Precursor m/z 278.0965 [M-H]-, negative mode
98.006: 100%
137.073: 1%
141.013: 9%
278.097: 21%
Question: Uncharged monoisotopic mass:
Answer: 279.1041
Question: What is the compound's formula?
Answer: C13H17N3O2S
Question: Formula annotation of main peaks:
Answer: 141.013 C5H5N2OS-; 98.006 C4H4NS-
Question: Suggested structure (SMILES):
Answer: CCC(NC(=O)c1cnc(C)s1)c1c(C)noc1C
Question: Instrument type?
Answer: Bruker timsTOF Pro 2
Question: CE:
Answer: 20 eV
Question: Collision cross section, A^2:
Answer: 190.8
